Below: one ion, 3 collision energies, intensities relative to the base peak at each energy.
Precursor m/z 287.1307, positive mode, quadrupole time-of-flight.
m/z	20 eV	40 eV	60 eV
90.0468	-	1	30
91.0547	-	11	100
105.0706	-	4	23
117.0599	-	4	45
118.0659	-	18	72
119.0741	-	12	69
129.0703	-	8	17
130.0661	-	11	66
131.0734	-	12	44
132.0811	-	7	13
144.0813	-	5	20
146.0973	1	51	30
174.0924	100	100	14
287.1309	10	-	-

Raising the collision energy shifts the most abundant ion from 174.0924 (C11H12NO+) to 91.0547 (C7H7+).
Question: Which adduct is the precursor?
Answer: [M+H]+
Question: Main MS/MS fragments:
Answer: 174.0924 C11H12NO+, 144.0813 C10H10N+, 132.0811 C9H10N+, 129.0703 C10H9+, 91.0547 C7H7+
Question: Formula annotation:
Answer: C15H15FN4O
Question: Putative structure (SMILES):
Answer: O=C1CCCN1c1cccc(CNc2cc(F)ncn2)c1
